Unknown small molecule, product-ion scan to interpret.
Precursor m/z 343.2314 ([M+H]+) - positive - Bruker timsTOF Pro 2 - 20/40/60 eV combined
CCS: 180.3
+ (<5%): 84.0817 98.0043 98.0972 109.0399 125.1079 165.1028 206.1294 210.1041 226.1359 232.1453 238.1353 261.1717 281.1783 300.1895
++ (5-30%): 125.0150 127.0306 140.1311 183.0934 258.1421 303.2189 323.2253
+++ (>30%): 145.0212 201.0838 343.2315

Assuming [M+H]+, subtracting the adduct gives 343.2314 - 1.0073 = 342.2241 Da for the neutral.
Within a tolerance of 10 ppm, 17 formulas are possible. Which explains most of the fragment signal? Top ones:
C12H26N10O2 +0.3 ppm, 9%
C19H32ClFN2 +0.9 ppm, 12%
C17H28F2N4O +2.9 ppm, 94%
C11H30N6O6 +4.2 ppm, 20%
C16H30N4O4 -7.5 ppm, 6%
Since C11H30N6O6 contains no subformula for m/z 323.2253, and C17H28F2N4O yields C17H28FN4O+, the latter is preferred.
C17H28F2N4O (+2.9 ppm, RDBE 5) gives the best fit to the product ions.
Key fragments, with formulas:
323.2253 C17H28FN4O+, loss of hydrogen fluoride (FH)
303.2189 C17H27N4O+, loss of F2H2
258.1421 C12H18F2N3O+, loss of C5H11N
201.0838 C9H11F2N2O+, loss of C8H18N2
183.0934 C9H12FN2O+, loss of C8H17FN2
145.0212 C5H3F2N2O+, loss of C12H26N2
140.1311 C8H16N2+, loss of C9H13F2N2O
127.0306 C5H4FN2O+, loss of C12H25FN2
125.0150 C5H2FN2O+, loss of C12H27FN2
Answer: C17H28F2N4O, CC(C)Cn1cc(C(F)F)c(C(=O)N2CCCN(C(C)C)CC2)n1
A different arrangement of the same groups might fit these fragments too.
